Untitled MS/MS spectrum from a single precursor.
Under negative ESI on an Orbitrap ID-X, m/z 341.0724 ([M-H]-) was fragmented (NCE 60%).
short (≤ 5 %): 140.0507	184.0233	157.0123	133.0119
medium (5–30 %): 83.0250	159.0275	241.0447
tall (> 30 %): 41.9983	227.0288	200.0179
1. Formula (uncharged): C16H14N4O3S
2. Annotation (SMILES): CNC(=O)NC(=O)Cn1cnc2sc(-c3ccccc3)cc2c1=O
